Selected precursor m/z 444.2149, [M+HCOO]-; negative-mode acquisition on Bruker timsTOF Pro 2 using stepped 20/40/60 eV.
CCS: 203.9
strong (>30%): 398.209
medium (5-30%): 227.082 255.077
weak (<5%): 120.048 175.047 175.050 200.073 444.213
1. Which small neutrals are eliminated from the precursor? CH2O2 (formic acid from the adduct) to 398.209
2. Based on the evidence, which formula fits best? C22H29N3O4
3. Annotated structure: CCOCC1CCCN(C(=O)NCc2cccc(C(=O)NCc3ccco3)c2)C1
